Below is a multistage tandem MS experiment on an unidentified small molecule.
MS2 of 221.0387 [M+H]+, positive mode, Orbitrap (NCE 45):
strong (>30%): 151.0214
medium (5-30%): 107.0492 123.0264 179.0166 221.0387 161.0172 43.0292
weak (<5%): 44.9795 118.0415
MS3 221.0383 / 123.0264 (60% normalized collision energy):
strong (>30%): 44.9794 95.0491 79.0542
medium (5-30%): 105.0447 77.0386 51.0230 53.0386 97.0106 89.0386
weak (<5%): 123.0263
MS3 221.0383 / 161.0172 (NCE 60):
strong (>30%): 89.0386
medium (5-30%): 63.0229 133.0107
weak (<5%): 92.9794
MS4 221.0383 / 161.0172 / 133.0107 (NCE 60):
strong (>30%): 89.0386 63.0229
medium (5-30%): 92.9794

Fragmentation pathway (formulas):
C10H9N2O2S+, minus C3H2N2O2 gives C7H7S+
C10H9N2O2S+, minus C2H4O2 gives C8H5N2S+, minus N2 gives C8H5S+
Question: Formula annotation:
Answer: C10H8N2O2S
Question: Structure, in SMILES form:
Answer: NC1=NC(=O)C(=Cc2ccc(O)cc2)S1
